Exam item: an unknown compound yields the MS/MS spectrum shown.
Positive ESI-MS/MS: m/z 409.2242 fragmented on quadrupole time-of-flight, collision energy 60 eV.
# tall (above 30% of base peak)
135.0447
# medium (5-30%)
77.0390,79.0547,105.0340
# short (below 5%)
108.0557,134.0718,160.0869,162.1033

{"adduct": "[M+H]+", "neutral_mass": "408.2161", "formula": "C23H28N4O3", "rdbe": "12", "groups": "amide, aniline nitrogen, benzene ring, piperidine, pyrimidine", "smiles": "O=C(C1CCN(c2ncccn2)CC1)N(Cc1ccc2c(c1)OCO2)C1CCCC1"}
